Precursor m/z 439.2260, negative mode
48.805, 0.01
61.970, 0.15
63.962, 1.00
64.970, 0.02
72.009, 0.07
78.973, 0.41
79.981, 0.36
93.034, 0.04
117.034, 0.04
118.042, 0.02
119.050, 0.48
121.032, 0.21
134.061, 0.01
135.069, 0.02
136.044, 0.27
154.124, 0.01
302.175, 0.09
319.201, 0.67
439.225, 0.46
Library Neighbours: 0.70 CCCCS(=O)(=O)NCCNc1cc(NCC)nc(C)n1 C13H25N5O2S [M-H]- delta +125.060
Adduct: [M-H]-
Formula: C22H36N2O5S
Fragments: 319.201 C18H27N2O3-; 119.050 C8H7O-; 79.981 H2NO2S-; 78.973 HNO2S-; 63.962 O2S-
Class: Carboxylic acids and derivatives / Amino acids, peptides, and analogues
Name: tirofiban
Smiles: CCCCS(=O)(=O)NC(Cc1ccc(OCCCCC2CCNCC2)cc1)C(=O)O
Instrument: Orbitrap ID-X, MSn scans merged into one pseudo-MS2
Collision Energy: NCE 20/40/45/60 merged
